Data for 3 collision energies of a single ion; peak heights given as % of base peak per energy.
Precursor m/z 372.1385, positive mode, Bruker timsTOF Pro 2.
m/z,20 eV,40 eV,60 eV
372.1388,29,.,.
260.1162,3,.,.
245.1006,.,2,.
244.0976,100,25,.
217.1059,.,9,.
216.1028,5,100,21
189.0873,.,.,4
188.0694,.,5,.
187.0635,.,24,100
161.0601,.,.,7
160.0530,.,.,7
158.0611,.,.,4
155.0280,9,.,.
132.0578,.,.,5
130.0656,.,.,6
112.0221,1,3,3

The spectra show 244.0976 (C14H14NO3+) as the strongest signal at low energy, with 187.0635 (C11H9NO2+) taking its place at high energy.
Question: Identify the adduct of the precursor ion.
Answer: [M+H]+
Question: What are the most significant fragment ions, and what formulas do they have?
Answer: 244.0976 C14H14NO3+; 216.1028 C13H14NO2+; 187.0635 C11H9NO2+
Question: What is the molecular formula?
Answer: C19H21N3O3S
Question: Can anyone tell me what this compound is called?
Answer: 5-ethoxy-2-methyl-N-[(4-methyl-1,3-thiazol-2-yl)methyl]-2H,3H,8H-furo[3,2-g]indole-7-carboxamide
Question: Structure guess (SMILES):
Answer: CCOc1cc2c(c3[nH]c(C(=O)NCc4nc(C)cs4)cc13)OC(C)C2
